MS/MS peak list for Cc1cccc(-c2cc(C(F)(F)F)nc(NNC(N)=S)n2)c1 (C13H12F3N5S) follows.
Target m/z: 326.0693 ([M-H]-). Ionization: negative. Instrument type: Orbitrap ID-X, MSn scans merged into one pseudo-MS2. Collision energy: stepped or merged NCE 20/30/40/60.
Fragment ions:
big peaks (>30%)	182.0722 [C11H8N3-], 252.0752 [C12H9F3N3-], 267.0860 [C12H10F3N4-], 277.0704
mid-size peaks (5-30%)	41.0143, 57.9752 [CNS-], 65.0144, 66.0097, 68.9956 [CF3-], 72.9861 [CHN2S-], 160.0126 [C5HF3N3-], 326.0684 [C13H11F3N5S-]
